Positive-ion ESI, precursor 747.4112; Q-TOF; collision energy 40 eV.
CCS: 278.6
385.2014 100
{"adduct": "[2M+Na]+", "formula": "C22H26N4O"}
